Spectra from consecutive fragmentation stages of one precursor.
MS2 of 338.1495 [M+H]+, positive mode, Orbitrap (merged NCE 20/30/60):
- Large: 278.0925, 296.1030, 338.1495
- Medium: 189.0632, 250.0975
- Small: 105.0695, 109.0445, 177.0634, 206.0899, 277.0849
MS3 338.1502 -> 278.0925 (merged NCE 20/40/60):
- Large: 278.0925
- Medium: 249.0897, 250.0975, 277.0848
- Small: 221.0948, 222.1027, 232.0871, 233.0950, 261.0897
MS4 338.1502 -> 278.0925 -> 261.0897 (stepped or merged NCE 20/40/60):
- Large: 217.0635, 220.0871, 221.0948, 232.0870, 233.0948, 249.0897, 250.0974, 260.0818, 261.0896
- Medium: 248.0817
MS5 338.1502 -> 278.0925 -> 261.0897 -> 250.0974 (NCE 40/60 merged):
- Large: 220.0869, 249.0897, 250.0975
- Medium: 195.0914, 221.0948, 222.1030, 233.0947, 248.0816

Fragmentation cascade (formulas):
C19H20N3O3+ -(C3H8O)-> C16H12N3O2+ -(HO)-> C16H11N3O+
Neutral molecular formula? C19H19N3O3. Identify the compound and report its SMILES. Cc1ccc2c(Nc3ccc(O)cc3)c(C(=O)OC(C)C)cnc2n1. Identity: PROPAN-2-YL 4-[(4-HYDROXYPHENYL)AMINO]-7-METHYL-1,8-NAPHTHYRIDINE-3-CARBOXYLATE.
